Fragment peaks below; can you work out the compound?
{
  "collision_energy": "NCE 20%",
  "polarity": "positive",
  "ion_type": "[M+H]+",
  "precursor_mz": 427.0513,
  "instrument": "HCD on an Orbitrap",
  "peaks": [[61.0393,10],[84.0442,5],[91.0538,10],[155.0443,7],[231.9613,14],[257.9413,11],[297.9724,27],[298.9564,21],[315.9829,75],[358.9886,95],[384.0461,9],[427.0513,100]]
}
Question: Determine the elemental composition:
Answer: C17H19IN2O3
Question: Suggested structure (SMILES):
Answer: CC1=C(C(=O)OC2CCCC2)C(c2cccc(I)c2)NC(=O)N1
